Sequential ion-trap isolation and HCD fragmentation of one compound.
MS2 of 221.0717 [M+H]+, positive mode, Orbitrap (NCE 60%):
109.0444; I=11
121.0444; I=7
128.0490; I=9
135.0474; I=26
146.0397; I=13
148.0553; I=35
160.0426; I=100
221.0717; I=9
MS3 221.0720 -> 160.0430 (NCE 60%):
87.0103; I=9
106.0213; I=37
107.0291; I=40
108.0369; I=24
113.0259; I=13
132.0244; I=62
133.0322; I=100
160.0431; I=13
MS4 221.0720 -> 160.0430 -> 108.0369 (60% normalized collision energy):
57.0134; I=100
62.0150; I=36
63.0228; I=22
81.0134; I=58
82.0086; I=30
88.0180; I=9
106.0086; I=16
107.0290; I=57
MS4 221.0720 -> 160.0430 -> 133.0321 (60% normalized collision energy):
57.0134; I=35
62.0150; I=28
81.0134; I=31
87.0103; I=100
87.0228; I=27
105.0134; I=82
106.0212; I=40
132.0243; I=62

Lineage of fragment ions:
C11H10FN2O2+ -(C2H5O2)-> C9H5FN2+ -(C2N2)-> C7H5F+
C11H10FN2O2+ -(C2H5O2)-> C9H5FN2+ -(CHN)-> C8H4FN+
Which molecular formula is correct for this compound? C11H9FN2O2. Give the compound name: 1-(4-fluoro-2-methylphenyl)-1H-pyrazole-3-carboxylic acid. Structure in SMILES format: Cc1cc(F)ccc1-n1ccc(C(=O)O)n1.
